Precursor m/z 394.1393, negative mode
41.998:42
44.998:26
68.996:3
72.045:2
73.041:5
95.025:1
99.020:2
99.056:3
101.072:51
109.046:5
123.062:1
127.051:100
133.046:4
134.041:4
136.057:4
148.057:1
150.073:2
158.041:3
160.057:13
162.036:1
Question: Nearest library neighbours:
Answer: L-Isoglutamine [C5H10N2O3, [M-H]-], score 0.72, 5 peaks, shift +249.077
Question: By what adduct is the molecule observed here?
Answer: [M+HCOO]-
Question: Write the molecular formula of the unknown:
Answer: C15H19F4N3O2
Question: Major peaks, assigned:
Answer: 160.057 C10H7FN-, 127.051 C5H7N2O2-, 109.046 C7H6F-, 101.072 C4H9N2O-, 41.998 CNO-
Question: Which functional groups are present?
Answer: amide; secondary amine; benzene ring; trifluoromethyl; aryl fluoride
Question: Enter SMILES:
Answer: CCNC(=O)CNC(=O)C(NCC(F)(F)F)c1ccc(F)cc1C
Question: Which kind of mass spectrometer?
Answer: Orbitrap ID-X
Question: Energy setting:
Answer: NCE 60
